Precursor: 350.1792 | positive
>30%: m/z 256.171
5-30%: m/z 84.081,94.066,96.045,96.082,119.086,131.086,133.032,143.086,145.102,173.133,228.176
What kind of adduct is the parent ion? [M+H]+
Which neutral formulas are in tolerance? C12H27N7OS2 (+0.2 ppm), C16H28FNO4S (-1.1 ppm), C19H27NO3S (+2.2 ppm), C12H24FN7O2S (+6.6 ppm); 39 CHNOPSFCl formulas within 10 ppm
State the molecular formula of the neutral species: C19H27NO3S
Characteristic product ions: 84.081 = tetrahydropyridinium (piperidine type)
Substructures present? amide; sulfone; benzene ring; piperidine
Elucidated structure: c1c(C)cc(C2CCN(C(=O)CC3CCS(=O)(=O)C3)CC2)cc1C
Which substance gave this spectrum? 3-{2-[4-(3,5-dimethylphenyl)piperidin-1-yl]-2-oxoethyl}-1lambda6-thiolane-1,1-dione
Instrument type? Bruker timsTOF Pro 2
Energy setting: 60 eV
Collision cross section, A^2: 191.4
